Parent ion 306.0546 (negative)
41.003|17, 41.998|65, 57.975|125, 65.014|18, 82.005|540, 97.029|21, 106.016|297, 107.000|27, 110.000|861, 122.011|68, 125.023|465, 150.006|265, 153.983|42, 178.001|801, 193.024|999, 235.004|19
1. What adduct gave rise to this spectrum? [M-H]-
2. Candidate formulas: C10H17ClF3NO2S (-0.6 ppm), C13H13N3O4S (-2.6 ppm), C13H16ClF2NOS (+3.1 ppm), C21H9NO2 (-4.7 ppm); 29 CHNOPSFCl formulas within 5 ppm
3. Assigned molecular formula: C13H13N3O4S
4. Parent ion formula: C13H12N3O4S-
5. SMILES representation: c1(C(=O)Nc2nnc(C3CCC3)s2)cc(=O)c(OC)co1
6. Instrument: Orbitrap ID-X
7. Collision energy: NCE 60
